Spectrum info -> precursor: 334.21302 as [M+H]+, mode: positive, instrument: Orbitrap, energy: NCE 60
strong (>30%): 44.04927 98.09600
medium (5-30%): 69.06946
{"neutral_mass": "333.2052", "candidate_formulas": "C18H27N3O3 (+1.5 ppm), C16H32NO4P (-3.5 ppm), C17H32ClNO3 (-4.0 ppm), C13H28ClN7O (+4.1 ppm); 8 CHNOPSFCl formulas within 5 ppm", "formula": "C18H27N3O3", "fragments": "98.09600 C6H12N+, 69.06946 C5H9+, 44.04927 C2H6N+", "rdbe": "7", "smiles": "Cc1cc(OCC2CCCN(C(=O)NC3CCOCC3)C2)ccn1"}
